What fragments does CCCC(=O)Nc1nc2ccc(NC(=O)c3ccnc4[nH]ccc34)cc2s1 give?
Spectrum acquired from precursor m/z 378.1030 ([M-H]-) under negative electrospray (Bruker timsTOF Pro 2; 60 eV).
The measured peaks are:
137.018,100|248.071,53|281.051,47|247.063,42|
220.051,25|164.005,21|158.036,20 <C8H4N3O->|136.010,19|
190.008,17 <C8H4N3OS->|162.012,13 <C7H4N3S->|163.021,12|265.033,11
